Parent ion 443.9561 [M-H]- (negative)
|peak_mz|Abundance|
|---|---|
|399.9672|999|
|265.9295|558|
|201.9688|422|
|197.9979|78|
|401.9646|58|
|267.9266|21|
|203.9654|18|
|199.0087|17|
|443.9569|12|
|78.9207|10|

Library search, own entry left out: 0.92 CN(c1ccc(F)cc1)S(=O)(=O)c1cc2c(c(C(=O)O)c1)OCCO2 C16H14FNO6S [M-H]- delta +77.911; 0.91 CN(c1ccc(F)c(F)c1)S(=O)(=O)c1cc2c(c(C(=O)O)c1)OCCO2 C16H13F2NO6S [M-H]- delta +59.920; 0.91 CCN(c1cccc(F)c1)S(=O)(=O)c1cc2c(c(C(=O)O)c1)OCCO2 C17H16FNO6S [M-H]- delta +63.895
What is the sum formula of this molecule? C16H13BrFNO6S
MS2 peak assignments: 399.9672 C15H12BrFNO4S-; 265.9295 C7H6BrFNO2S-; 201.9688 C7H6BrFN-
Which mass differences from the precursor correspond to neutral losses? CO2 (carbon dioxide) to 399.9672
Rings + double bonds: 10
Functional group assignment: carboxylic acid; aniline nitrogen; sulfonamide; benzene ring; aryl fluoride; aryl bromide
Best-matching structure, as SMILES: CN(c1ccc(Br)cc1F)S(=O)(=O)c1cc2c(c(C(=O)O)c1)OCCO2
Instrument: Bruker timsTOF Pro 2
Energy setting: 20 eV
CCS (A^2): 190.8
